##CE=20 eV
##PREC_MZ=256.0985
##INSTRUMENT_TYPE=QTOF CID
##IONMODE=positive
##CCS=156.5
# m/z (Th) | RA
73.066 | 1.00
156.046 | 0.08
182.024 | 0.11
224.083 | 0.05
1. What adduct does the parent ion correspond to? [M+H]+
2. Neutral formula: C12H14FNO4
3. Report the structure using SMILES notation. CCC(OC)C(=O)Nc1ccc(C(=O)O)cc1F
4. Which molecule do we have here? 3-fluoro-4-(2-methoxybutanamido)benzoic acid
